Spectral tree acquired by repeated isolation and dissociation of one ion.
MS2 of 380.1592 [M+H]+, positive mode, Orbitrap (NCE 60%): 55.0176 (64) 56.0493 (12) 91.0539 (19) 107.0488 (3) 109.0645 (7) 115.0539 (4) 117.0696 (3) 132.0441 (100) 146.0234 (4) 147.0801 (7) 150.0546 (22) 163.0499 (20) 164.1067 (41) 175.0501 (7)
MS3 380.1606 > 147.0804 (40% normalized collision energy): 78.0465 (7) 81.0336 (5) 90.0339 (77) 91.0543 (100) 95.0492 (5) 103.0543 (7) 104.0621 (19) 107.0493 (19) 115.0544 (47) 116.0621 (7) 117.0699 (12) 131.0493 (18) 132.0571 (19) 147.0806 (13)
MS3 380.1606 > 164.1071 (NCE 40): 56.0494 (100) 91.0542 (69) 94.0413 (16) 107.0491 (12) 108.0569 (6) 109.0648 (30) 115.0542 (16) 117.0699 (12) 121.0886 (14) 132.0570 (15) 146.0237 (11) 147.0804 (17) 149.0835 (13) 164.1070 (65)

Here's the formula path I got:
C21H22N3O4+ -(C11H11N3O3)-> C10H11O+
C21H22N3O4+ -(C11H8N2O3)-> C10H14NO+
FORMULA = C21H21N3O4
SMILES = COc1cccc(C2(NC(=O)CCn3c(=O)[nH]c(=O)c4ccccc43)CC2)c1
